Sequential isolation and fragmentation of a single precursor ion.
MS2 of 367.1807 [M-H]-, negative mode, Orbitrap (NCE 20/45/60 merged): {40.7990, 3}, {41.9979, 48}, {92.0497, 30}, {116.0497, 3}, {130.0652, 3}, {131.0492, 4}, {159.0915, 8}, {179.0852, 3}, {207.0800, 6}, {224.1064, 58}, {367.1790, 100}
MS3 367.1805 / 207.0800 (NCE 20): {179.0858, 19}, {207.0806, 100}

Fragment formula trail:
C25H23N2O-, minus C10H12N2 gives C15H11O-
formula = C25H24N2O
class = Benzenoids > Benzene and substituted derivatives > Diphenylmethanes
smiles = O=C(CC(c1ccccc1)c1ccccc1)NCCc1c[nH]c2ccccc12
